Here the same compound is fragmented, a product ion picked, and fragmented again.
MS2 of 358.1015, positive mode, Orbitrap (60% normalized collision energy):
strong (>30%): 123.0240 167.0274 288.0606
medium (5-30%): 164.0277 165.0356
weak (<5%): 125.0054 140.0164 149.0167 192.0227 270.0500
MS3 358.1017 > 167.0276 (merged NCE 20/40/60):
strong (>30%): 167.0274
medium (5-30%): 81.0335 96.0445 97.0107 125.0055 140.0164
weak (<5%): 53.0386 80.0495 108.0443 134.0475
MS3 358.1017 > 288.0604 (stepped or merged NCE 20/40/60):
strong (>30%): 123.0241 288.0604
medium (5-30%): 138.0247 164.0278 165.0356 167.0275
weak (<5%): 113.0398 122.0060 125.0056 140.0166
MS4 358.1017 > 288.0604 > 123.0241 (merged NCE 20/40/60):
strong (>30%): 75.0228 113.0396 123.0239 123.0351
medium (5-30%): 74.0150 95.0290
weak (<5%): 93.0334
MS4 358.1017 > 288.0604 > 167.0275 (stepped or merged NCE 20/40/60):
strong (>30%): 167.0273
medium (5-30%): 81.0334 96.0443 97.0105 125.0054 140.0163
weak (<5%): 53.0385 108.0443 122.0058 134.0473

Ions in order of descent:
C18H17FN3O2S+ -(C4H6O)-> C14H11FN3OS+ -(C7H7N3S)-> C7H4FO+
{"adduct": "[M+H]+", "formula": "C18H16FN3O2S", "smiles": "CCCC(=O)Nc1nc2ccc(NC(=O)c3ccccc3F)cc2s1"}
